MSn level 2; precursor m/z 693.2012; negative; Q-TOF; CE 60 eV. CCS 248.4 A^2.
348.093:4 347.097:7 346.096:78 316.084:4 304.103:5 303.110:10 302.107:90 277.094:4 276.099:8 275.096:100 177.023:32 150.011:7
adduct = [2M-H]-
formula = C17H18ClN3O3
precursor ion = C34H35Cl2N6O6-
groups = carboxylic acid; amide; benzene ring; pyrrolidine; pyrazole; aryl chloride
smiles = CC1CN(C(=O)c2cnn(-c3ccccc3Cl)c2)CC1(C)C(=O)O
